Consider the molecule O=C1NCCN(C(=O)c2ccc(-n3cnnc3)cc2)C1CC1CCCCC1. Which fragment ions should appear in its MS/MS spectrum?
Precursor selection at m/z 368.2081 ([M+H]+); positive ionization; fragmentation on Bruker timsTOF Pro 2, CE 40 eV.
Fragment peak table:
(368.209, 100) C20H26N5O2+
(145.058, 56)
(188.082, 22)
(215.093, 10) C11H11N4O+
(172.051, 4) C9H6N3O+
(169.170, 3) C10H21N2+
(146.067, 3)
